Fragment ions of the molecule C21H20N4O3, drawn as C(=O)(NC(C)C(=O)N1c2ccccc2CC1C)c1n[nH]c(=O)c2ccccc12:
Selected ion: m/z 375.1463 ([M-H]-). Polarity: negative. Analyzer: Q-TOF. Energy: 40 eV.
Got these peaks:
* 145.0406=100
* 198.0659=5
* 214.0511=5
* 102.0350=4
* 375.1462=3
* 214.0623=3
* 132.0827=2
